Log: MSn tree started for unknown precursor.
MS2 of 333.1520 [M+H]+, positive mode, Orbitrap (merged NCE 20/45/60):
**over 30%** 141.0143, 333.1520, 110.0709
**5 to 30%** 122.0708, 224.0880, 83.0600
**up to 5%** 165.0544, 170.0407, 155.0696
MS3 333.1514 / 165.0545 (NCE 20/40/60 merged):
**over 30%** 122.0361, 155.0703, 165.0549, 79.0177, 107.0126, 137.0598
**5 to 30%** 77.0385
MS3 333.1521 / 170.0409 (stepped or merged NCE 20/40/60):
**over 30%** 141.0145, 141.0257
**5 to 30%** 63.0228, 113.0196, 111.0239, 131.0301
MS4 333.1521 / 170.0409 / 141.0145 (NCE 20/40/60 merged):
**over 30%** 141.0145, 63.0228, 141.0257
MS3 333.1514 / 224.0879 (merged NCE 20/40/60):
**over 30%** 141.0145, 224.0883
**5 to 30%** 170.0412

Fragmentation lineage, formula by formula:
C17H19F2N4O+, minus C9H13N3 gives C8H6F2NO+, minus CH3N gives C7H3F2O+
C17H19F2N4O+, minus C5H7N3 gives C12H12F2NO+
formula	C17H18F2N4O
smiles	Cc1cc(NC2CCN(C(=O)c3c(F)cccc3F)CC2)ncn1
